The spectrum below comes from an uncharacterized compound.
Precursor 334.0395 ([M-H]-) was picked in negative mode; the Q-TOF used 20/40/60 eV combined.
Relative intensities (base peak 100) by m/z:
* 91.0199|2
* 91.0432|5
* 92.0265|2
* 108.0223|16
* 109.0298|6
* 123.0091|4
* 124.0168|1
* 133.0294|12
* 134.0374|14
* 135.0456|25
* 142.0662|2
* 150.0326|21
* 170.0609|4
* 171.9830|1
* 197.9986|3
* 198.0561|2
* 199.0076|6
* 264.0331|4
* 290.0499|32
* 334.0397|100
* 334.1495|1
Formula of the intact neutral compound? C15H13NO6S. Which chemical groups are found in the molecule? carboxylic acid, aniline nitrogen, sulfonamide, benzene ring. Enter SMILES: O=C(O)c1cccc(NS(=O)(=O)c2cccc3c2OCCO3)c1.
